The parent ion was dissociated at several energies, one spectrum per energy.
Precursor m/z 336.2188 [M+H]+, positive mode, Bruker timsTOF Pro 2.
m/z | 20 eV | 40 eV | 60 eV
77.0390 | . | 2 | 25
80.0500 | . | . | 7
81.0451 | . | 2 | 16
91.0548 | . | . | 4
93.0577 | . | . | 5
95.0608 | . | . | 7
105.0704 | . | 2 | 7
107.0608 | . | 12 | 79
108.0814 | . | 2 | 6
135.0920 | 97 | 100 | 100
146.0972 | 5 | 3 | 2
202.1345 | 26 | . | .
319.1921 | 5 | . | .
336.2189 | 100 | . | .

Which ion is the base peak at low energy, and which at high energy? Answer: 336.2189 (C20H26N5+) and 135.0920 (C8H11N2+), respectively.
Major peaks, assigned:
202.1345 C12H16N3+, 135.0920 C8H11N2+, 107.0608 C6H7N2+, 81.0451 C4H5N2+, 77.0390 C6H5+
Based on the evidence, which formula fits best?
C20H25N5
Structure, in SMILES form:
Cc1ccc(C)c(-n2ncc(NC(C)c3cc4n(n3)CCC4)c2C)c1
